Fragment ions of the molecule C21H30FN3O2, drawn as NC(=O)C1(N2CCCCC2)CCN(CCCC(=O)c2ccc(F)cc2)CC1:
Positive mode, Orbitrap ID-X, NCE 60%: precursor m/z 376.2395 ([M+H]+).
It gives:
strong (>30%): 98.0597 [C5H8NO+] 123.0238 [C7H4FO+] 165.0710 [C10H10FO+]
medium (5-30%): 55.0540 [C4H7+]
weak (<5%): 44.0129 [CH2NO+] 44.0493 [C2H6N+] 70.0648 [C4H8N+] 138.1277 [C9H16N+]
